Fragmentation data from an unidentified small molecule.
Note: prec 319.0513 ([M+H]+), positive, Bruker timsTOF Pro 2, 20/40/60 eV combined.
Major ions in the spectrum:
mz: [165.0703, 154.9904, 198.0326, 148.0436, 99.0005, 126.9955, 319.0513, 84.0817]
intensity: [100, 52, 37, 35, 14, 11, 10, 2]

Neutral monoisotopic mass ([M+H]+): 319.0513 - 1.0073 = 318.0440 Da
87 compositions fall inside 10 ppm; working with C12H15ClN2O4S (-0.3 ppm; RDBE 6).
Diagnostic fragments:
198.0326 C9H9ClNO2+, loss of C3H7NO2S
165.0703 C5H13N2O2S+, loss of C7H3ClO2
148.0436 C5H10NO2S+, loss of C7H6ClNO2
126.9955 C4H3N2OS+, loss of C8H13ClO3
99.0005 C3H3N2S+, loss of C9H13ClO4
Bond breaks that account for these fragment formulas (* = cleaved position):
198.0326 *CCNC(=O)c1cc(Cl)ccc1O
165.0703 *NCCN1CCCS1(=O)=O
148.0436 *CCN1CCCS1(=O)=O
Best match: O=C(NCCN1CCCS1(=O)=O)c1cc(Cl)ccc1O [C12H15ClN2O4S]
